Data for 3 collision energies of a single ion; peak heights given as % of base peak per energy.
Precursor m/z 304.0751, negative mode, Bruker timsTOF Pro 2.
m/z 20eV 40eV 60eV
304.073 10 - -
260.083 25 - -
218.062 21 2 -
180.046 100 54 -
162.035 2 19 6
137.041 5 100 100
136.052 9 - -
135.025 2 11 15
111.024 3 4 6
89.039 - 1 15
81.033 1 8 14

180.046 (C9H7FNO2-) is most intense at low collision energy but is overtaken by 137.041 (C8H6FO-) at high collision energy.
1. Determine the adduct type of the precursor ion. [M-H]-
2. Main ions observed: 260.083 C13H11FN3O2-, 180.046 C9H7FNO2-, 162.035 C9H5FNO-, 137.041 C8H6FO-, 135.025 C8H4FO-, 89.039 C7H5-
3. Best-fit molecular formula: C14H12FN3O4
4. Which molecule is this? 2-[3-(7-fluoro-2,3-dihydro-1-benzofuran-2-amido)-1H-pyrazol-1-yl]acetic acid
5. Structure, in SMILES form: O=C(O)Cn1ccc(NC(=O)C2Cc3cccc(F)c3O2)n1
